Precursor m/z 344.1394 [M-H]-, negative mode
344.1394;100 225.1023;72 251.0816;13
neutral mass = 345.1477
candidate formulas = C11H25FN3O6P (+0.5 ppm), C10H21F2N5O6 (+2.0 ppm), C21H19N3O2 (-3.0 ppm), C12H21FN7O2P (-3.4 ppm); 29 CHNOPSFCl formulas within 5 ppm
formula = C21H19N3O2
smiles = Cc1cc(NC(=O)Nc2ccccc2)ccc1NC(=O)c1ccccc1
name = N-{4-[(anilinocarbonyl)amino]-2-methylphenyl}benzamide
instrument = Orbitrap ID-X
collision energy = NCE 20%
